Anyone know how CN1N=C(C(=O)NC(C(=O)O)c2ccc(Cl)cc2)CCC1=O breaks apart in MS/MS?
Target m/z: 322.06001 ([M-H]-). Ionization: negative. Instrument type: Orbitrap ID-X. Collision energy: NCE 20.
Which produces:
Peak m/z & Relative intensity & ion \\
82.02934 & 1.00 & C4H4NO- \\
111.05599 & 0.35 & C5H7N2O- \\
139.05093 & 0.55 & C6H7N2O2- \\
141.06662 & 0.02 & C6H9N2O2- \\
193.01709 & 0.05 & C9H6ClN2O- \\
278.07043 & 0.11 & C13H13ClN3O2- \\
